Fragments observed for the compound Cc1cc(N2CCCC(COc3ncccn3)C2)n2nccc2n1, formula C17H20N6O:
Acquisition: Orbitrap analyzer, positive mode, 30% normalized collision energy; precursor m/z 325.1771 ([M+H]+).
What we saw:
161.0820 82 (C8H9N4+);
175.0977 67 (C9H11N4+);
227.1291 105 (C13H15N4+);
229.1447 1000 (C13H17N4+);
325.1766 139 (C17H21N6O+)
